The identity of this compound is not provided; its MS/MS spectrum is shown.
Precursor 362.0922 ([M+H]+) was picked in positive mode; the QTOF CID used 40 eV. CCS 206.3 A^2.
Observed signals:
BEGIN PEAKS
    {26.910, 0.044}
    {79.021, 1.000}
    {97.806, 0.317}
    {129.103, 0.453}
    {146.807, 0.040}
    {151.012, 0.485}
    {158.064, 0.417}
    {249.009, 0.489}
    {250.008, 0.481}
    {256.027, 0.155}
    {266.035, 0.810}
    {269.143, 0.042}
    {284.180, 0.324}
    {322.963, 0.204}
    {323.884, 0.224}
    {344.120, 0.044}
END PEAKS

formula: C15H15N5O4S
groups: amide; alcohol; aniline nitrogen; sulfonamide; benzene ring
smiles: C1(NC(=O)c2ccc3c(c2)S(=O)(=O)Nc2ncnn2-3)C=CC(CO)C1
